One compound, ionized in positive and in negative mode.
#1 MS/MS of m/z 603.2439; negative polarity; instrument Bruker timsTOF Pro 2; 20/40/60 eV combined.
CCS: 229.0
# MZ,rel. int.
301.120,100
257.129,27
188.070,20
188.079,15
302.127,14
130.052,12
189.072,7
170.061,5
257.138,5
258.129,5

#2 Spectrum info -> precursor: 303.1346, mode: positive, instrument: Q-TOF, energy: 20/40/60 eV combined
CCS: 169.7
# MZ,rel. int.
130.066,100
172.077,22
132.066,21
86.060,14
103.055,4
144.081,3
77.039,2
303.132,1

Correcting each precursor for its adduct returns 302.1256 from 603.2439 as [2M-H]-; 302.1273 from 303.1346 as [M+H]+.
Which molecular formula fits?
C16H18N2O4
Assigned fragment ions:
from the [2M-H]- precursor, 301.120 C16H17N2O4-, 257.129 C15H17N2O2-, 170.061 C11H8NO-, 130.052 C5H8NO3-
Predicted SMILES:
O=C(O)C1COCCN1C(=O)CCc1ccc2[nH]ccc2c1
